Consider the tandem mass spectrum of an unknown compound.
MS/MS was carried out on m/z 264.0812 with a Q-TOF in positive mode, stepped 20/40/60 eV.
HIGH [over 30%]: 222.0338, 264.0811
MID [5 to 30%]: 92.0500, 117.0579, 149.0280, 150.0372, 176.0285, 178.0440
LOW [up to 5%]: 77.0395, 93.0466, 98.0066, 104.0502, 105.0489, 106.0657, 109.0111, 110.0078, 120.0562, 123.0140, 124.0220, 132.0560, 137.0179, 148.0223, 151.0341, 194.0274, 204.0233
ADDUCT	[M+H]+
NEUTRAL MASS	263.0728
PRECURSOR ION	C12H14N3O2S+
FRAGMENTS	222.0338 C9H8N3O2S+; 178.0440 C8H8N3S+; 176.0285 C8H6N3S+; 117.0579 C8H7N+; 92.0500 C6H6N+
NEUTRAL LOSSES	C3H6 (propene) to 222.0338, C4H8O2 (C4H8O2) to 176.0285
FORMULA	C12H13N3O2S
RDBE	8
GROUPS	carboxylic acid, pyrazole, thiazole
SMILES	CCCn1nccc1C=Cc1ncc(C(=O)O)s1
